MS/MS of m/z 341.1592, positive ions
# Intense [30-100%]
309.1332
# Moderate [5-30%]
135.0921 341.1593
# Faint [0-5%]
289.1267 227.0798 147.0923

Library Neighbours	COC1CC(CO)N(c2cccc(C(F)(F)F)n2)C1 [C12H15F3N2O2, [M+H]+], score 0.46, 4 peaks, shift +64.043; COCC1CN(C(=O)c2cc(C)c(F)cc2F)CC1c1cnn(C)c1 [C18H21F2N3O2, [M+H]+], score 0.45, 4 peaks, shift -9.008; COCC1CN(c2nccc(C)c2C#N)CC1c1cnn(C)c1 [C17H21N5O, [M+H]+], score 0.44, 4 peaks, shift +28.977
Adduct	[M+H]+
Formula	C16H19F3N4O
Precursor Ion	C16H20F3N4O+
Fragments	309.1332 C15H16F3N4+; 135.0921 C8H11N2+
Name	2-[4-methoxy-4-(1-methyl-1H-imidazol-2-yl)piperidin-1-yl]-5-(trifluoromethyl)pyridine
Smiles	COC1(c2nccn2C)CCN(c2ccc(C(F)(F)F)cn2)CC1
Instrument	Bruker timsTOF Pro 2
Collision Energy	20 eV
Ccs	172.0
